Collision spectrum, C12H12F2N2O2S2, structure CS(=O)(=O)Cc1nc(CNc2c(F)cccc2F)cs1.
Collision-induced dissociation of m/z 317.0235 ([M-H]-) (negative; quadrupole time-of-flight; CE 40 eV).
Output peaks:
strong (>30%): 117.9963 128.0312 217.0239
medium (5-30%): 78.9856 102.9733 110.0070 134.9582 172.0432 184.0428 185.0527 198.0266 218.0295 238.0377
weak (<5%): 63.9628 88.0191 263.0302
Ion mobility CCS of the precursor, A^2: 169.6
